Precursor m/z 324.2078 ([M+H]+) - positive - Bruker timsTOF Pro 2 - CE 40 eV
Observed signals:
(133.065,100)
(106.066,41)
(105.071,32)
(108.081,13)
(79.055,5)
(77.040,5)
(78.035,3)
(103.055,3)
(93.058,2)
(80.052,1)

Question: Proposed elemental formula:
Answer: C20H25N3O
Question: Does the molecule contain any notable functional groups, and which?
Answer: amide, tertiary amine, benzene ring, pyridine, piperazine
Question: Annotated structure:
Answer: Cc1ccc(C(=O)N2CCN(C(C)c3cccnc3)CC2)cc1C
Question: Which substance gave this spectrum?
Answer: 1-(3,4-dimethylbenzoyl)-4-[1-(pyridin-3-yl)ethyl]piperazine
